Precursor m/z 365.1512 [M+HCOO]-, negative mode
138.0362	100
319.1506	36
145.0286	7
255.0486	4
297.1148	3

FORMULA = C17H21FN2O3
FRAGMENTS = 138.0362 C7H5FNO-
RDBE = 8
SMILES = O=C(NCCC(=O)N1CCOCC12CCC2)c1ccc(F)cc1
INSTRUMENT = Bruker timsTOF Pro 2
COLLISION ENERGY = 20 eV
CCS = 184.9
